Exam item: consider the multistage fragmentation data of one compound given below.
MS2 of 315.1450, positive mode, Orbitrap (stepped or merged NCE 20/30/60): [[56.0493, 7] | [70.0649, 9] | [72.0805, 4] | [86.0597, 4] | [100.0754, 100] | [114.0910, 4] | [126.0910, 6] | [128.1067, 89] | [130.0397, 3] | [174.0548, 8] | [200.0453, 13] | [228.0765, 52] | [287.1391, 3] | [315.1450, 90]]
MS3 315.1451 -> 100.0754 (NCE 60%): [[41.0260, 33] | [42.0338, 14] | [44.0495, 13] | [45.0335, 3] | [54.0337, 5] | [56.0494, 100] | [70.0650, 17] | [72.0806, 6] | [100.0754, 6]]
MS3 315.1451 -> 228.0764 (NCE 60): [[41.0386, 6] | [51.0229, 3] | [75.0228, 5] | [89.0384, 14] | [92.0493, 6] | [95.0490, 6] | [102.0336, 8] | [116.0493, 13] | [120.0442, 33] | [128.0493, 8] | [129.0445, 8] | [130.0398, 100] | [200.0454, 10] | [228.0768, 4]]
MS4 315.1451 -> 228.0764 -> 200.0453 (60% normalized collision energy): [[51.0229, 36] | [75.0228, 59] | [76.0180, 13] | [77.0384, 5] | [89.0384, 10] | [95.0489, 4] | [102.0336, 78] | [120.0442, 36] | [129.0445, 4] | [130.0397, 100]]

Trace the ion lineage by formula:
C16H19N4O3+ -(C11H9N3O2)-> C5H10NO+
C16H19N4O3+ -(C4H9NO)-> C12H10N3O2+ -(C2H4)-> C10H6N3O2+
Q: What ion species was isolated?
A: [M+H]+
Q: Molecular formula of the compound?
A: C16H18N4O3
Q: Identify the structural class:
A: Phenylpropanoids and polyketides / Coumarins and derivatives
Q: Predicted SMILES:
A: n1(CCCN2CCOCC2)nnc2c(=O)oc3ccccc3c21
Q: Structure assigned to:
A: 1-[3-(4-morpholinyl)propyl]chromeno[3,4-d][1,2,3]triazol-4(1H)-one
